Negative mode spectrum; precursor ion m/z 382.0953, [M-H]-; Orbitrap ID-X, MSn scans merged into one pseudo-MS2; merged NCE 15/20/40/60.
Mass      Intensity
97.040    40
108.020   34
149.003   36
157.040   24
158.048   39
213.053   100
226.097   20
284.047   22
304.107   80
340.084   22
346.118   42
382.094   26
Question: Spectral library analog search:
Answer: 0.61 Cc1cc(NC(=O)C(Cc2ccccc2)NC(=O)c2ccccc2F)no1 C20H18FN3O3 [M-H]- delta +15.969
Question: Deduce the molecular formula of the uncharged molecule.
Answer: C20H18ClN3O3
Question: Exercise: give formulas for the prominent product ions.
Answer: 346.118 C20H16N3O3-; 340.084 C18H15ClN3O2-; 304.107 C18H14N3O2-; 149.003 C8H4ClN-; 97.040 C4H5N2O-
Question: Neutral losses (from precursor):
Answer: ClH (hydrogen chloride) to 346.118
Question: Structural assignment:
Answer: Cc1cc(NC(=O)C(Cc2ccccc2)NC(=O)c2ccccc2Cl)no1
